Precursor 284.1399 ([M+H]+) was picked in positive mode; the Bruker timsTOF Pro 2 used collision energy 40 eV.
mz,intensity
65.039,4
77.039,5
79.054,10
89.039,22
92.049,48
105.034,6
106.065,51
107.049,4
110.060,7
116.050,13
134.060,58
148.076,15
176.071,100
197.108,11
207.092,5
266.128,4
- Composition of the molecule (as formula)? C16H17N3O2
- Proposed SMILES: CC(=O)NCc1ccc(C(=O)Nc2ccc(C)cn2)cc1
